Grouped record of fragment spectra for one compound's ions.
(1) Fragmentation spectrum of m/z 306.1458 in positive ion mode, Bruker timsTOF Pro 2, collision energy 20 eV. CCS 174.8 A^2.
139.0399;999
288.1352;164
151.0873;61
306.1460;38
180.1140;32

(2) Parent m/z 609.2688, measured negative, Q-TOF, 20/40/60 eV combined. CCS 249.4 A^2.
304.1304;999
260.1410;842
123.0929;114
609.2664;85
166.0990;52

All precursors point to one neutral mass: 305.1385 from 306.1458 as [M+H]+, 305.1380 from 609.2688 as [2M-H]-.
formula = C15H19N3O4
fragments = from the [M+H]+ precursor, 288.1352 C15H18N3O3+, 180.1140 C9H14N3O+, 151.0873 C8H11N2O+, 139.0399 C7H7O3+
smiles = o1c(CNC(=O)c2cc(C(C)(C)C)n[nH]2)cc(C)c1C(=O)O
